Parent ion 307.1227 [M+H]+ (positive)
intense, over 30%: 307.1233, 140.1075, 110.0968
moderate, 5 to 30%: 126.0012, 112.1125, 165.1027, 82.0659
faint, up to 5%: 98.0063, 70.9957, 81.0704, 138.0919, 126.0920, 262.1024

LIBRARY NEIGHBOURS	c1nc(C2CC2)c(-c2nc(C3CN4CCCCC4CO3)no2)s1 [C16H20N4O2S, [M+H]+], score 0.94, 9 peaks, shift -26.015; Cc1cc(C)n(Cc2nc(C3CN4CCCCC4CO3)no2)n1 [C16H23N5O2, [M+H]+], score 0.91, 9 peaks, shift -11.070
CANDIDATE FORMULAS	C14H24ClO3P (+0.9 ppm), C14H18N4O2S (+1.2 ppm), C19H15FN2O (-4.6 ppm), C7H21ClFN6O2P (+5.9 ppm); 41 CHNOPSFCl formulas within 10 ppm
FORMULA	C14H18N4O2S
RDBE	8
SMILES	Cc1ncsc1-c1nc(C2CN3CCCCC3CO2)no1
NAME	5-(4-methyl-1,3-thiazol-5-yl)-3-{octahydropyrido[2,1-c][1,4]oxazin-3-yl}-1,2,4-oxadiazole
INSTRUMENT	Bruker timsTOF Pro 2
COLLISION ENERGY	stepped 20/40/60 eV
CCS	177.4
